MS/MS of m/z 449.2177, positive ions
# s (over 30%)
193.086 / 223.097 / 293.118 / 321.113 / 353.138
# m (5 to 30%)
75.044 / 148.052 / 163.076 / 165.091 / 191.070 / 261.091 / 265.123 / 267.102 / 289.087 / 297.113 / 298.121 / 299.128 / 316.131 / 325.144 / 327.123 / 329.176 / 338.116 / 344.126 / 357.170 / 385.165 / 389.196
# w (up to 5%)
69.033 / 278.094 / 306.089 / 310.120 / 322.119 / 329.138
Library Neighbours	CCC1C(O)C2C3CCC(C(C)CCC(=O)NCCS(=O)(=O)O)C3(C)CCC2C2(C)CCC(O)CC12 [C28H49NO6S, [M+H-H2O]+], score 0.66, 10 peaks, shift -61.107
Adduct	[M+H]+
Formula	C24H32O8
Precursor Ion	C24H33O8+
Rdbe	9
Name	Isoasatone A
Smiles	C=CCC12C=C(OC)C(=O)C(OC)(OC)C1C1C(C=CC)=CC2(OC)C(=O)C1(OC)OC
Instrument	Orbitrap ID-X
Collision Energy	NCE 20
